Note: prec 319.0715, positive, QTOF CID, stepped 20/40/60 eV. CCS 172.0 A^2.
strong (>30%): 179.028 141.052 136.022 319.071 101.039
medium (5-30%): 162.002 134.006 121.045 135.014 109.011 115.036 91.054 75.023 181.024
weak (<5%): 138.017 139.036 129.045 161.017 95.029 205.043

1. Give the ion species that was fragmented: [M+H]+
2. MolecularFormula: C16H12F2N2OS
3. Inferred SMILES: CC(NC(=O)c1ccc2ncsc2c1)c1cccc(F)c1F
